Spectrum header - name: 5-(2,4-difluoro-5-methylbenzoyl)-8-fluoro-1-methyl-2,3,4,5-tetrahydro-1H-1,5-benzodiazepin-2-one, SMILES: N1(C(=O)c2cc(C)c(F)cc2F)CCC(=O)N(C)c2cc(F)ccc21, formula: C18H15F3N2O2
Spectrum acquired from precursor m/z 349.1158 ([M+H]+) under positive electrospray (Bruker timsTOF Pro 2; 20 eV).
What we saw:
abundant (>30%): 155.031 [C8H5F2O+]
less abundant (5-30%): 177.083 [C10H10FN2+]
low abundance (<5%): 349.116 [C18H16F3N2O2+]
Ion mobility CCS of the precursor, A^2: 173.0
